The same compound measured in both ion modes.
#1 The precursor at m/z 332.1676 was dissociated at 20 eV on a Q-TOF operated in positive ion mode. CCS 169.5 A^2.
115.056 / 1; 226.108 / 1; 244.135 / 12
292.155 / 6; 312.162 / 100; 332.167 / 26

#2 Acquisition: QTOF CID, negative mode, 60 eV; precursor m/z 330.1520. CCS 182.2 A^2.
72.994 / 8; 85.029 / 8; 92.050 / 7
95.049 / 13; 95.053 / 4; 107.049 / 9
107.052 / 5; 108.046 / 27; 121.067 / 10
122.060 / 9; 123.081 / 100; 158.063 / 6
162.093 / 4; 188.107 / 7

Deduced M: 331.1603 from 332.1676 as [M+H]+, 331.1593 from 330.1520 as [M-H]-.
1. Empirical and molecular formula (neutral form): C16H23F2NO4
2. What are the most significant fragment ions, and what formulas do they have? from the [M-H]- precursor, 123.081 C8H11O-; 122.060 C7H8NO-; 108.046 C6H6NO-; 107.049 C7H7O-; 95.049 C6H7O-
3. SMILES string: CC(F)(F)C1(C(=O)N2CCC(C3CCC(C(=O)O)O3)CC2)CC1
